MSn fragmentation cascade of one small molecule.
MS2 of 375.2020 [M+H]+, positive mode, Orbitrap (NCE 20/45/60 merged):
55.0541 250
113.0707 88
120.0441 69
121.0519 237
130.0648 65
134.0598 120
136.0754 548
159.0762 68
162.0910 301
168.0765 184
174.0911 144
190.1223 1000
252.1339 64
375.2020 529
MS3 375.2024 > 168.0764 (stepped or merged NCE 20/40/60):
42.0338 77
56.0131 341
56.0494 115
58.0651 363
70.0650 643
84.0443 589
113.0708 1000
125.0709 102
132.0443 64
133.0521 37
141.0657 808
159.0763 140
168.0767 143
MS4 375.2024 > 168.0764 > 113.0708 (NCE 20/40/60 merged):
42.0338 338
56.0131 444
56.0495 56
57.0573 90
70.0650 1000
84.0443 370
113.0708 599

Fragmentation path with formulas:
C19H27N4O4+ -(C12H17NO2)-> C7H10N3O2+ -(C2HNO)-> C5H9N2O+
Identify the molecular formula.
C19H26N4O4
Which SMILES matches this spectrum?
COc1ccccc1N1CCC(NC(=O)CN2C(=O)NC(C)(C)C2=O)CC1
